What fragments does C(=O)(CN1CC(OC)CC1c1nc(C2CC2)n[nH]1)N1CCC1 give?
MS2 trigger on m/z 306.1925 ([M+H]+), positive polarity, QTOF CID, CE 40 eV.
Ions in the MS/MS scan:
80.0504 27 C5H6N+
86.0610 36 C4H8NO+
136.0879 52 C7H10N3+
160.0883 51 C9H10N3+
165.1034 56 C9H13N2O+
189.1149 48 C10H13N4+
197.1301 17 C10H17N2O2+
221.1407 100 C11H17N4O+
